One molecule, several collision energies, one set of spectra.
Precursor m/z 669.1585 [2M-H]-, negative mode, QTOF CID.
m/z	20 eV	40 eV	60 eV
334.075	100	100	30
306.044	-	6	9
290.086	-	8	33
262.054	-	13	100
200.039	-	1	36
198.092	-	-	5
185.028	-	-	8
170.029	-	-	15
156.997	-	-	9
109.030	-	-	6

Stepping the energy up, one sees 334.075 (C16H16NO5S-) lose its lead to 262.054 (C13H12NO3S-).
{"formula": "C16H17NO5S", "smiles": "CCOc1cccc(S(=O)(=O)NCc2cccc(C(=O)O)c2)c1"}
